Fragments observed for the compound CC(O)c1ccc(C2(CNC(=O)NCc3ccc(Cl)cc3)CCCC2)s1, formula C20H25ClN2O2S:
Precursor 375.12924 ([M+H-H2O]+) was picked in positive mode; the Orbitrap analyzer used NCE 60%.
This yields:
191.08856 (46)
179.08858 (5)
163.05727 (6)
150.04939 (24)
149.04160 (7)
142.07732 (3)
137.04155 (100)
135.02591 (6)
129.06946 (3)
125.04151 (19)
125.01485 (3)
123.02590 (6)
111.02592 (6)
97.01027 (6)
81.06951 (4)
67.05386 (49)
